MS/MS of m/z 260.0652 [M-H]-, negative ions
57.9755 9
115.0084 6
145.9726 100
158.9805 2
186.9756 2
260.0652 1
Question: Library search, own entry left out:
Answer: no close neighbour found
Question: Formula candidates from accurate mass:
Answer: C8H7N9O2 (+0.8 ppm), C6H16ClN3O6 (-1.1 ppm), C8H15N5OS2 (+2.6 ppm); 13 CHNOPSFCl formulas within 5 ppm
Question: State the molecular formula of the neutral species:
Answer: C8H15N5OS2
Question: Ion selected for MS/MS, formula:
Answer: C8H14N5OS2-
Question: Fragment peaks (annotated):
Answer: 145.9726 C2H2N4S2-, 115.0084 C2H3N4S-
Question: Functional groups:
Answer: amide, thioether
Question: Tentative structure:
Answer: CCN(CC)C(=O)CSc1n[nH]c(=S)n1N
Question: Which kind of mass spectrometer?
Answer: Orbitrap ID-X
Question: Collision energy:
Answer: NCE 30%
